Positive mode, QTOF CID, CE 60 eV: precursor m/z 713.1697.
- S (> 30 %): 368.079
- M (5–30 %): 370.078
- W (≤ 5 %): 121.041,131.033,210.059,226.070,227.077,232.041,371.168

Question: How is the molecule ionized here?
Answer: [2M+Na]+
Question: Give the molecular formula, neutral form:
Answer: C15H15N5O3S
Question: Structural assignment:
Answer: O=S(=O)(c1ccccc1)N1CCCC1c1nc(-c2cc[nH]n2)no1
